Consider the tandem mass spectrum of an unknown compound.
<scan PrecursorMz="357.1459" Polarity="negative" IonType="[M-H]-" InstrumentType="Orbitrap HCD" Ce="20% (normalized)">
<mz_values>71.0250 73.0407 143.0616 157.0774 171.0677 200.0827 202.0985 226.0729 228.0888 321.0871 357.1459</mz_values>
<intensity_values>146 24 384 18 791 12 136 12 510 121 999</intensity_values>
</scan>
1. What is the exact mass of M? 358.1542
2. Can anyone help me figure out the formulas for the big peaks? 228.0888 C11H10N5O-, 202.0985 C11H12N3O-, 171.0677 C9H7N4-, 71.0250 C2H3N2O-
3. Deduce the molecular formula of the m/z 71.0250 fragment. C2H3N2O-
4. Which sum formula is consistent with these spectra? C20H18N6O
5. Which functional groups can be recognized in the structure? amide; primary amine; benzene ring; indole
6. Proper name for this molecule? Rhosin
7. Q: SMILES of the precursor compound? NC(Cc1c[nH]c2ccccc12)C(=O)NN=Cc1ccc2nccnc2c1
